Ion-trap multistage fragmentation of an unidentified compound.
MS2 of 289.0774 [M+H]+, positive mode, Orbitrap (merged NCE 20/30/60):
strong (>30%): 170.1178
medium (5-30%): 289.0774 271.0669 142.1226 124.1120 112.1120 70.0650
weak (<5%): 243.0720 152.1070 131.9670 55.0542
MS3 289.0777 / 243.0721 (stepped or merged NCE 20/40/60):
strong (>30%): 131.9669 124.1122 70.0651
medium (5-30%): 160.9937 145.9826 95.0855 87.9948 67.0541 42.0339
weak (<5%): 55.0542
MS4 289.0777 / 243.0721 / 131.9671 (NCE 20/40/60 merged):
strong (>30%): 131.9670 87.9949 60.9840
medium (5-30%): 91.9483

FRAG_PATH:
C12H18ClN2O2S+, minus CH2O2 gives C11H16ClN2S+, minus C7H13N gives C4H3ClNS+
{"formula": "C12H17ClN2O2S", "smiles": "CCC1(C(=O)O)CCN(Cc2ncc(Cl)s2)CC1"}
